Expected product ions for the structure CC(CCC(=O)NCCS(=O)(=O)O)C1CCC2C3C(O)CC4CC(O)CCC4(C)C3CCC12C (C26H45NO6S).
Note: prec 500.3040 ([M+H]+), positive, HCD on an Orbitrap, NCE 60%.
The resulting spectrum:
# Medium (5-30%)
67.0543 81.0700 91.0543 93.0700 95.0856 119.0858 121.1014 131.0857 133.1017 135.1172 145.1018 147.1173
# Strong (above 30% of base peak)
72.0809 105.0703 107.0857 126.0224
